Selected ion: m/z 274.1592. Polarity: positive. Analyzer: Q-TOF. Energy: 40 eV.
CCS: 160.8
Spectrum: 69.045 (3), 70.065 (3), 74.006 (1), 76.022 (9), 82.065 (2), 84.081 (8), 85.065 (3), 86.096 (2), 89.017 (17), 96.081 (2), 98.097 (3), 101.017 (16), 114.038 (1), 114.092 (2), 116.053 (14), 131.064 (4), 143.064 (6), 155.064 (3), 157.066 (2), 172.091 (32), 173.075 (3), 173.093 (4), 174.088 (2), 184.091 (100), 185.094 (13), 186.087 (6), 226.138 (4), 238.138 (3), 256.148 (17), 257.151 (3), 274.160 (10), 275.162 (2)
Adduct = [M+H]+
Formula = C12H23N3O2S
Groups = alcohol, aniline nitrogen
Smiles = s1nc(C(C)(C)C)nc1N(C)CC(C)(CO)CO
Name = 2-{[(3-tert-butyl-1,2,4-thiadiazol-5-yl)(methyl)amino]methyl}-2-methylpropane-1,3-diol
